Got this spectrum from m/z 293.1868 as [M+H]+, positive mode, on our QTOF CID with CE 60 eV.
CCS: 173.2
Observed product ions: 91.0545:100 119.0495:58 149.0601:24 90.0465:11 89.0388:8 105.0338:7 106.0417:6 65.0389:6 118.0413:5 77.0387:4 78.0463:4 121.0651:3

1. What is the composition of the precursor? C16H25N2O3+
2. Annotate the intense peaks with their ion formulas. 149.0601 C9H9O2+, 119.0495 C8H7O+, 91.0545 C7H7+
3. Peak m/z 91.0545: C7H7+
4. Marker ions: 105.0338 = benzoyl, 91.0545 = benzyl/tropylium, 77.0387 = phenyl
5. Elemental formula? C16H24N2O3
6. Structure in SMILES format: CCN(CC(=O)NC(C)C)Cc1cccc(C(=O)OC)c1
